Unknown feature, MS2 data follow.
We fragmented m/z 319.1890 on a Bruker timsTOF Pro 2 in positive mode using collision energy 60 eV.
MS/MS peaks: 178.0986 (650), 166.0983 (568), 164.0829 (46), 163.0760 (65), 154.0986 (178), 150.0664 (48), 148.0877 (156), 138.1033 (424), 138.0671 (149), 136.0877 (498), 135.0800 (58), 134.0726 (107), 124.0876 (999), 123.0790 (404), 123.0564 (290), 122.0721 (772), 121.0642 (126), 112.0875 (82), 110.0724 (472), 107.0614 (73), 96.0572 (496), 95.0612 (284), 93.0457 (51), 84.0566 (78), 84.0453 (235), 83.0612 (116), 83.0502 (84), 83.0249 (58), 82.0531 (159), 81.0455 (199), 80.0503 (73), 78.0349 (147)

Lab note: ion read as [M+H]+, so M = 319.1890 - 1.0073 = 318.1817 Da.
Against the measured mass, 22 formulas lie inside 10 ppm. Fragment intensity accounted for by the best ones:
C12H23FN6O3 +0.5 ppm, 99%
C13H27N4O3P -1.1 ppm, 97%
C15H22N6O2 +4.1 ppm, 100%
Equal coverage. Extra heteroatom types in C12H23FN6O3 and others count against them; C15H22N6O2 stands (+4.1 ppm, RDBE 8).
With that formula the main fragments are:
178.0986 C9H12N3O+, loss of C6H11N3O
166.0983 C8H12N3O+, loss of C7H11N3O
136.0877 C7H10N3+, loss of C8H13N3O2
124.0876 C6H10N3+, loss of C9H13N3O2
122.0721 C6H8N3+, loss of C9H15N3O2
Pieces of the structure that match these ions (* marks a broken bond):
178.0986 *C(*)CN(C)c1nc(C)cc(OC)n1
136.0877 *CN(C)c1nc(*)cc(C)n1
124.0876 *CCC(*)c1nc(C)n[nH]1
The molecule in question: 4-methoxy-N,6-dimethyl-N-{[(2S,3S)-3-(3-methyl-1H-1,2,4-triazol-5-yl)oxolan-2-yl]methyl}pyrimidin-2-amine (C15H22N6O2), SMILES COc1cc(C)nc(N(C)CC2OCCC2c2nc(C)n[nH]2)n1.
